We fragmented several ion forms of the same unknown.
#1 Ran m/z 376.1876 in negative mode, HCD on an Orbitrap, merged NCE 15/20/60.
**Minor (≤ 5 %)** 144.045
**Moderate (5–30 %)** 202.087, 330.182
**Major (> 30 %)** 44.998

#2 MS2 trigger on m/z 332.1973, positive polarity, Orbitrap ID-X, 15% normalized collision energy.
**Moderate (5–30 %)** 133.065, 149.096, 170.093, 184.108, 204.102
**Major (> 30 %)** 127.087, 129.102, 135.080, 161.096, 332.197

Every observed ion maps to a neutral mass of 331.1894 from 376.1876 as [M+HCOO]-, 331.1900 from 332.1973 as [M+H]+.
Question: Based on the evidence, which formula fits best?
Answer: C18H25N3O3
Question: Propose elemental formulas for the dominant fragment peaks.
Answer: from the [M+H]+ precursor, 184.108 C8H14N3O2+; 161.096 C11H13O+; 135.080 C9H11O+; 129.102 C6H13N2O+; 127.087 C6H11N2O+
Question: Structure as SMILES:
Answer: CCOc1ccc(C2CC2NC(=O)N2CC(=O)N(C)C(C)C2)cc1
